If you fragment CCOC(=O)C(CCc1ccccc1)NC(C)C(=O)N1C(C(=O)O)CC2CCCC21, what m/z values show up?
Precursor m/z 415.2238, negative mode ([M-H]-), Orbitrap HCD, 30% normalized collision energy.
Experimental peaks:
High (> 30 %): 154.0868; 166.1232; 415.2224. Mid (5–30 %): 91.0549; 186.0916; 210.1131.
